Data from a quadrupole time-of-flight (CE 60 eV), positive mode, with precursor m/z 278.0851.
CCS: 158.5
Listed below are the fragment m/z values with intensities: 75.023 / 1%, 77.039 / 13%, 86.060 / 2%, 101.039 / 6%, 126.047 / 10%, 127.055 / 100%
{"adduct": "[M+H]+", "formula": "C14H15NO3S", "smiles": "O=S(=O)(c1ccc2ccccc2c1)N1CCOCC1"}
